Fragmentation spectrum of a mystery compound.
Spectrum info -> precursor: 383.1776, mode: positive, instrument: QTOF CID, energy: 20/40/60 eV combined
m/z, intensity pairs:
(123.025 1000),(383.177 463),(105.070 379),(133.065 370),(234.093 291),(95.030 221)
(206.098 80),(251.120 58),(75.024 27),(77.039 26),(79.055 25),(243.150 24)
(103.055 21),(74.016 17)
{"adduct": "[M+H]+", "formula": "C22H23FN2O3", "groups": "amide; benzene ring; piperidine; aryl fluoride", "smiles": "O=C(NCc1ccc2c(c1)COC2)C1CCCN(C(=O)c2ccc(F)cc2)C1"}
